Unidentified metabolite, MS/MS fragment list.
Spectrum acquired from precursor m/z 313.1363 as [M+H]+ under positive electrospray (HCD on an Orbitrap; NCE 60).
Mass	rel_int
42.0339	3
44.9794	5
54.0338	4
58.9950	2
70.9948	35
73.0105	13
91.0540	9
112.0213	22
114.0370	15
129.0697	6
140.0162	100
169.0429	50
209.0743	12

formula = C18H20N2OS
smiles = Cc1nc(C)c(C(=O)N2CC3(CC(c4ccccc4)C3)C2)s1
